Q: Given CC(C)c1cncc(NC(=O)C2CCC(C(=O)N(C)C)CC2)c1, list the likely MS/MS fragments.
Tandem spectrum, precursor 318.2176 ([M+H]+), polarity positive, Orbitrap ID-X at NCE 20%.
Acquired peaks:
major (30-100%) | 182.1176 [C10H16NO2+], 318.2173 [C18H28N3O2+]
moderate (5-30%) | 154.1225 [C9H16NO+], 273.1599 [C16H21N2O2+]
minor (0-5%) | 245.1644 [C15H21N2O+]
